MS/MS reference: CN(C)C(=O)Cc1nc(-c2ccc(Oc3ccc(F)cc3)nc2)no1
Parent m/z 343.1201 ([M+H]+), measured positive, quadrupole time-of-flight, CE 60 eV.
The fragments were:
68.9974 272
72.0448 240
91.0299 225
95.0300 346
103.0300 184
118.0410 239
119.0249 218
167.0609 136
187.0671 131
189.0592 134
215.0622 999
231.0571 639
Collision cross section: 188.0
